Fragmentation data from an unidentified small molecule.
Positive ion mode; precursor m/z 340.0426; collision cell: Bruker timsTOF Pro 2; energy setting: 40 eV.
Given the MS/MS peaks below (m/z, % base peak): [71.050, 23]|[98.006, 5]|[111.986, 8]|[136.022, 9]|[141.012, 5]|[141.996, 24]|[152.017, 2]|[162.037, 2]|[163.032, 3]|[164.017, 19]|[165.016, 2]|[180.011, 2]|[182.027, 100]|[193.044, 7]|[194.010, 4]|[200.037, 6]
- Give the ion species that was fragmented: [M+H]+
- Which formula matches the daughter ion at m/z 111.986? C4H2NOS+
- What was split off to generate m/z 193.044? C4H5NO3S
- Candidate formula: C13H13N3O4S2
- How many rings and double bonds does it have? 9
- Inferred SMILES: O=C(O)c1csc(CNC(=O)c2csc(C3CCCO3)n2)n1
